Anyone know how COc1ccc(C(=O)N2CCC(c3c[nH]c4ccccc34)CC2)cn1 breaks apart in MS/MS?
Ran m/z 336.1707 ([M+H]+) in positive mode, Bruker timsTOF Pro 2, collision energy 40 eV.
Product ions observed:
big peaks [above 30% of base peak] | 136.0398 [C7H6NO2+]
mid-size peaks [5-30%] | 95.0135	108.0452 [C6H6NO+]	138.0556 [C7H8NO2+]
Ion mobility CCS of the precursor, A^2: 186.9
